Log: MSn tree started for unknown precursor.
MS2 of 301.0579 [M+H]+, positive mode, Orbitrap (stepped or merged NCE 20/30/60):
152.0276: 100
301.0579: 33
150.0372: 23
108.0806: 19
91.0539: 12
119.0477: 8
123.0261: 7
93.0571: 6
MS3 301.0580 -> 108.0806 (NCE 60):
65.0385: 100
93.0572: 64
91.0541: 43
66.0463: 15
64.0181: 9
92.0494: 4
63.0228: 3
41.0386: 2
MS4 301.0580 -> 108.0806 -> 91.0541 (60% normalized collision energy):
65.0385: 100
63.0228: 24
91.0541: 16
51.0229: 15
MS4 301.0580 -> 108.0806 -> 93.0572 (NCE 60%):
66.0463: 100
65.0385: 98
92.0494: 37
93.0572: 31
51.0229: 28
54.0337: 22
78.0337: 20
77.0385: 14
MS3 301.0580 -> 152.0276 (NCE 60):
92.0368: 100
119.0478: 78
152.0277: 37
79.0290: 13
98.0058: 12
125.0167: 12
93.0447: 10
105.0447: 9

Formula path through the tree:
C14H13N4S2+ -(C7H3N3S2)-> C7H10N+ -(H3N)-> C7H7+
C14H13N4S2+ -(C7H3N3S2)-> C7H10N+ -(CH3)-> C6H7N+
C14H13N4S2+ -(C8H7NS)-> C6H6N3S+
FORMULA: C14H12N4S2
SMILES: Cc1ccc(NC(=S)Nc2ccc3nsnc3c2)cc1
